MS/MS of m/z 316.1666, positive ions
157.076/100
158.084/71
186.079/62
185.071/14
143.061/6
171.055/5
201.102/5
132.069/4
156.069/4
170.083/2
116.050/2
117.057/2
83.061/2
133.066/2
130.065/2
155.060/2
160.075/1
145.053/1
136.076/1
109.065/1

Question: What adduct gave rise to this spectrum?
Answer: [M+H]+
Question: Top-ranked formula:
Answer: C17H21N3O3
Question: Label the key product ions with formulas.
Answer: 186.079 C11H10N2O+, 158.084 C10H10N2+, 157.076 C10H9N2+
Question: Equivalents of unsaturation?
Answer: 9
Question: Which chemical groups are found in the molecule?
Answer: amide; methoxy; benzene ring; imidazole
Question: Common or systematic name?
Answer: (2R)-N-[(3-methoxyphenyl)(1-methyl-1H-imidazol-2-yl)methyl]oxolane-2-carboxamide
Question: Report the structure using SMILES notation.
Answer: COc1cccc(C(NC(=O)C2CCCO2)c2nccn2C)c1
Question: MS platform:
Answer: Bruker timsTOF Pro 2
Question: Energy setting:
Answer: 60 eV
Question: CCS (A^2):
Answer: 176.0
